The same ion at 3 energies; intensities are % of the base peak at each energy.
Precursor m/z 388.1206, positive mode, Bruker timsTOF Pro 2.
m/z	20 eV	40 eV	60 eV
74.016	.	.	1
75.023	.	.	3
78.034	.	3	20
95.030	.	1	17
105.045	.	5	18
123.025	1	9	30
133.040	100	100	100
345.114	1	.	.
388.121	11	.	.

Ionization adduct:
[M+H]+
For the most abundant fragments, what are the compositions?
123.025 C7H4FO+, 95.030 C6H4F+
What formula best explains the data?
C21H14FN5O2
2D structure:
Cn1c(C#N)ccc1-c1nc(-c2cccc(NC(=O)c3ccccc3F)c2)no1
